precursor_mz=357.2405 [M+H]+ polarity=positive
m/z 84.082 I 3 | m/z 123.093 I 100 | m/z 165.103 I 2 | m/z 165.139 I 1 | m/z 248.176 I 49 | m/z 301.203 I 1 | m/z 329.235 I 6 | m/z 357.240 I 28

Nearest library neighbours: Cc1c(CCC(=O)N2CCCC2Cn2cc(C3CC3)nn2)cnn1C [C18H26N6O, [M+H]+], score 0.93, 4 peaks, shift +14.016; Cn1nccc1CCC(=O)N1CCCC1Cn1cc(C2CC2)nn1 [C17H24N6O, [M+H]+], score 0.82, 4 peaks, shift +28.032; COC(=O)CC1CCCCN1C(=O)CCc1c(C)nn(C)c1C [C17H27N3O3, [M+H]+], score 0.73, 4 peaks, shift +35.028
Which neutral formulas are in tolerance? C19H28N6O (+2.1 ppm), C14H34FN4O3P (-5.7 ppm), C14H28F4N6 (+5.8 ppm), C18H32N2O5 (+5.9 ppm), C18H35F3OS (-8.0 ppm); 26 CHNOPSFCl formulas within 10 ppm
Which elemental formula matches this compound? C19H28N6O
Top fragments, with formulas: 248.176 C14H22N3O+; 123.093 C7H11N2+
Structure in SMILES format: Cc1nn(C)c(C)c1CCC(=O)N1CCCC1Cn1cc(C2CC2)nn1
Instrument: Bruker timsTOF Pro 2
Collision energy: 20/40/60 eV combined
CCS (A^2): 178.5
